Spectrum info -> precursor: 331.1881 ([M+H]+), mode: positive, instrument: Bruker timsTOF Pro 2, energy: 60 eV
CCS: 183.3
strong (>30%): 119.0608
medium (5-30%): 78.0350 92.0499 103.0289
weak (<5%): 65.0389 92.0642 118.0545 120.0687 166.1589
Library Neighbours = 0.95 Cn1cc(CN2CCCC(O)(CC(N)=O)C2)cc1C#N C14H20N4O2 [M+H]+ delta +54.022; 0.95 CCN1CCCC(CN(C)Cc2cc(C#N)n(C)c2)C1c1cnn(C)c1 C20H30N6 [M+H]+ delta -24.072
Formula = C16H22N6O2
Smiles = CCn1c(C2CC(OC)CN2Cc2cc(C#N)n(C)c2)n[nH]c1=O
